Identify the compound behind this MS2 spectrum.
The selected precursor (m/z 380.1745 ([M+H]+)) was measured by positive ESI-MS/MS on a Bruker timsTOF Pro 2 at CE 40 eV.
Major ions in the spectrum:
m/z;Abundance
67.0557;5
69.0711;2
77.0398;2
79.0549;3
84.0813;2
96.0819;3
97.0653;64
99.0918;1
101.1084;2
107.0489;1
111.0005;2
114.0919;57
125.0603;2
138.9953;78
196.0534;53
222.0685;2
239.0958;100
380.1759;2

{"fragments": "239.0958 C12H16ClN2O+, 196.0534 C10H11ClNO+, 138.9953 C7H4ClO+, 114.0919 C6H12NO+, 97.0653 C6H9O+, 67.0557 C5H7+", "formula": "C19H26ClN3O3", "rdbe": "8", "groups": "amide, primary amine, benzene ring, aryl chloride", "name": "2-amino-1-[4-(4-chlorobenzoyl)-1,4-diazepan-1-yl]-2-(oxan-4-yl)ethan-1-one", "smiles": "NC(C(=O)N1CCCN(C(=O)c2ccc(Cl)cc2)CC1)C1CCOCC1"}
